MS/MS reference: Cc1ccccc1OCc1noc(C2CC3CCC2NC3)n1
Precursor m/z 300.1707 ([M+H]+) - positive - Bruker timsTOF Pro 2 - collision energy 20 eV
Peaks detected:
large [30-100%]: 163.0870 [C9H11N2O+]	300.1710 [C17H22N3O2+]
medium [5-30%]: 110.0969 [C7H12N+]	138.0917	146.0605 [C9H8NO+]	167.1185 [C9H15N2O+]	192.1137 [C10H14N3O+]	283.1455 [C17H19N2O2+]
small [0-5%]: 94.0657 [C6H8N+]	95.0860 [C7H11+]	121.0653 [C8H9O+]	193.1208
CCS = 166.0
